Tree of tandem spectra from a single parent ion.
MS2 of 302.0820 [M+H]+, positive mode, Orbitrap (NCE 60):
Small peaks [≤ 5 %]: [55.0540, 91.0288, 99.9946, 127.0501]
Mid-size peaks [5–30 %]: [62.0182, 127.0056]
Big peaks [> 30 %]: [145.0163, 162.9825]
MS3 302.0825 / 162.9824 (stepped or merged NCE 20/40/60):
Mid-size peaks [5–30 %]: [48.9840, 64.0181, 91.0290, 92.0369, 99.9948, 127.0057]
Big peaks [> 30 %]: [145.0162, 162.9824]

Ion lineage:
C13H18Cl2N3O+, minus C8H13NO gives C5H5Cl2N2+
Elemental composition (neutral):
C13H17Cl2N3O
Putative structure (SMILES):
O=C(Nc1cc(Cl)nc(Cl)c1)NC1CCCCCC1
